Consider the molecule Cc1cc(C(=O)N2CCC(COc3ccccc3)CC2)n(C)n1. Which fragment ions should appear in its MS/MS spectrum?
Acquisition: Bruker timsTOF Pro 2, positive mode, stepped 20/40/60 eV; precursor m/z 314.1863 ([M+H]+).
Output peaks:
> 30 %	123.0562, 314.1871
5–30 %	77.0389, 98.0971, 107.0498, 109.0767, 123.0925, 152.1190
Ion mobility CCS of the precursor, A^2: 185.2
